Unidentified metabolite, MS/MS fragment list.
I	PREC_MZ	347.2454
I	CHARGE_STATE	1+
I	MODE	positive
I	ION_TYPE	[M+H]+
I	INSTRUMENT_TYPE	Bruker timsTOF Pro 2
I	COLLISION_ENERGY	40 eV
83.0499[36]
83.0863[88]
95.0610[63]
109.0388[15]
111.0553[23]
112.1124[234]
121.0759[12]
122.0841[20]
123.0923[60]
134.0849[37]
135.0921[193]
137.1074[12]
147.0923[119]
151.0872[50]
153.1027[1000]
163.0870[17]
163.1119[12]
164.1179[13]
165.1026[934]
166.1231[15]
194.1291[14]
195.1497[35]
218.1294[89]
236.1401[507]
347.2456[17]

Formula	C19H30N4O2
Smiles	C1COC(c2nccn2C)C1CNC(=O)C1CN(C2CCCCC2)C1
